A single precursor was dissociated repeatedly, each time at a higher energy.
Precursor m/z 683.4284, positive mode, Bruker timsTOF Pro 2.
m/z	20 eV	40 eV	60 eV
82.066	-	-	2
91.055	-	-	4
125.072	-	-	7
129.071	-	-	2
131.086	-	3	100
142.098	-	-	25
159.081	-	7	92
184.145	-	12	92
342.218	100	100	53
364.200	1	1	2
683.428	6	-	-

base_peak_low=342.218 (C20H28N3O2+); base_peak_high=131.086 (C10H11+)
Which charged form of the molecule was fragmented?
[2M+H]+
Annotated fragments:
342.218 C20H28N3O2+, 184.145 C9H18N3O+, 159.081 C11H11O+, 142.098 C6H12N3O+, 131.086 C10H11+
What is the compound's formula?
C20H27N3O2
SMILES:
C1CC1(C)c1ccccc1C(=O)N1CCC2C(C1)NC(=O)N2C(C)C
Common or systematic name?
(3aR,7aS)-5-[2-(1-methylcyclopropyl)benzoyl]-1-(propan-2-yl)-octahydro-1H-imidazo[4,5-c]pyridin-2-one
